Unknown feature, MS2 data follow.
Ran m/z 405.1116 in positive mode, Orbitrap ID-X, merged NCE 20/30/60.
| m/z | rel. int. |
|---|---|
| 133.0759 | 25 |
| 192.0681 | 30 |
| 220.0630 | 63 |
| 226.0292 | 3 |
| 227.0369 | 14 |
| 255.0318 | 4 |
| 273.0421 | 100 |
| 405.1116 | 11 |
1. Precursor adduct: [M+H]+
2. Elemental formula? C22H17ClN4O2
3. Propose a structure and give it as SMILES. c1cccn2c(-c3ccc(Cl)cc3)c(C(=O)Nc3ccc(NC(C)=O)cc3)nc12
4. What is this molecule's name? 3-(4-CHLOROPHENYL)-N-(4-ACETAMIDOPHENYL)IMIDAZO[1,2-A]PYRIDINE-2-CARBOXAMIDE
